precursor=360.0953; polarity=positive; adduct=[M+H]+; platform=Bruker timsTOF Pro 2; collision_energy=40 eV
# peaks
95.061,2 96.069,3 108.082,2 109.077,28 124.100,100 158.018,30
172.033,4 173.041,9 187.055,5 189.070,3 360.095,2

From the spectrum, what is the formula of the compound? C15H19ClFN3O2S
Write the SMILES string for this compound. c1cc(N(CC)S(=O)(=O)c2c(C)nn(CC)c2C)c(F)cc1Cl
